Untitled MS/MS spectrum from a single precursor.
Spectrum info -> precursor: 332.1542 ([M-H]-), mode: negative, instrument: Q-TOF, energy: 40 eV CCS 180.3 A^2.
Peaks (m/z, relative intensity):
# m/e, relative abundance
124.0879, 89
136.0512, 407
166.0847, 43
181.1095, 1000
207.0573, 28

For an [M-H]- ion, the uncharged species has mass 332.1542 + 1.0073 = 333.1615 Da.
Accurate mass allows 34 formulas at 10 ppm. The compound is C16H20FN5O2 (+4.1 ppm, 9 rings plus double bonds).
The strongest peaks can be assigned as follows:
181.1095 C8H13N4O-, loss of C8H6FNO
136.0512 C6H6N3O-, loss of C10H13FN2O
124.0879 C6H10N3-, loss of C10H9FN2O2
The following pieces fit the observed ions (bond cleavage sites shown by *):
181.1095 *NCC(=O)Nc1c(C)nn(C)c1C
124.0879 *Nc1c(C)nn(C)c1C
Compound: Cc1nn(C)c(C)c1NC(=O)CNC(=O)NCc1ccc(F)cc1; Formula: C16H20FN5O2
